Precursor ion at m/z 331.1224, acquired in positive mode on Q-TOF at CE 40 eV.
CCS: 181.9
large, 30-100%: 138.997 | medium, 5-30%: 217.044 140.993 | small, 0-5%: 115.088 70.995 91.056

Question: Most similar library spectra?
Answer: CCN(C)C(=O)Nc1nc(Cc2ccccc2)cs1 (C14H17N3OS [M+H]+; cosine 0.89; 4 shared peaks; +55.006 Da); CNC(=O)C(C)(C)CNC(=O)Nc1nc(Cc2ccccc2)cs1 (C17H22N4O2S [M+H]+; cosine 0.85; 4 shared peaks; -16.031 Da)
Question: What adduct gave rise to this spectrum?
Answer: [M+H]+
Question: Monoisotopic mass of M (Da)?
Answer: 330.1150
Question: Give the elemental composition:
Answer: C16H18N4O2S
Question: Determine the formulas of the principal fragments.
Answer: 217.044 C11H9N2OS+; 138.997 C5H3N2OS+; 115.088 C5H11N2O+
Question: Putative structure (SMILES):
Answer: O=C(CNC(=O)Nc1nc(Cc2ccccc2)cs1)NC1CC1
